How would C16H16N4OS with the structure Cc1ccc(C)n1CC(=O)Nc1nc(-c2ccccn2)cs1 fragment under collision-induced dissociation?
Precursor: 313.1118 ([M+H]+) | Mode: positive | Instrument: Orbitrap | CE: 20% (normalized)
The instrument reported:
108.081:50[C7H10N+] 136.076:640[C8H10NO+] 178.043:999[C8H8N3S+] 313.112:934[C16H17N4OS+]
